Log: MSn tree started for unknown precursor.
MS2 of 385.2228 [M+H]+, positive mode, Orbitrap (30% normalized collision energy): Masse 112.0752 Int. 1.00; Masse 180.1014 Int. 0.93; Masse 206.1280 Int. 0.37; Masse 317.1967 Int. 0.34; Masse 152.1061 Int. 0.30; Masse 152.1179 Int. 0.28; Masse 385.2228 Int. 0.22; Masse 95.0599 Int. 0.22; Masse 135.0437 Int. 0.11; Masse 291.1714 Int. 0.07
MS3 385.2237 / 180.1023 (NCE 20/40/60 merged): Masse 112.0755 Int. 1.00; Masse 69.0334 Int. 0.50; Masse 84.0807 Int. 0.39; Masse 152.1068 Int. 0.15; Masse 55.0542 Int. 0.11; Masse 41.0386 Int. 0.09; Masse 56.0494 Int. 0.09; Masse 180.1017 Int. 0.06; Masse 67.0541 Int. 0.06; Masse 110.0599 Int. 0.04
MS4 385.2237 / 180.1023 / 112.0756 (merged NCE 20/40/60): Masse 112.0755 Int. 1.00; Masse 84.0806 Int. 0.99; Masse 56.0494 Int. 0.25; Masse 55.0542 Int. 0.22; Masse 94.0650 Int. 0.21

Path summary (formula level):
C21H29N4O3+, minus C11H15N3O gives C10H14NO2+, minus C4H4O gives C6H10NO+
Formula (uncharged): C21H28N4O3. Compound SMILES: O=C(Nc1ccccn1)C1CCN(C(=O)C2CCN(C(=O)C3CC3)CC2)CC1.
